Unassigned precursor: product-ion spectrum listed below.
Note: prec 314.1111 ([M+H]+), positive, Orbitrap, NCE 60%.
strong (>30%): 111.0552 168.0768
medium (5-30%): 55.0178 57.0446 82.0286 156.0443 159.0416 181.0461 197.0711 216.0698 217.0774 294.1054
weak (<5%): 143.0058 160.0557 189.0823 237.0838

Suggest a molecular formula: C14H14F3N3O2. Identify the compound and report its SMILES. Cn1c(NCc2cccc(C(F)(F)F)c2)cc(=O)n(C)c1=O.
